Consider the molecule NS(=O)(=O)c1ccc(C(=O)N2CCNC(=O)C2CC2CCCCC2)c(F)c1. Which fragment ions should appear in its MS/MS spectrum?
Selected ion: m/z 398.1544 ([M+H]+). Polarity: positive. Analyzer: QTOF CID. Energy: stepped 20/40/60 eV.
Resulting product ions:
245.0396,"1000"
201.9973,"599"
370.1601,"571"
139.0194,"244"
398.1549,"193"
138.0353,"143"
126.1285,"46"
179.1546,"26"
CCS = 199.6
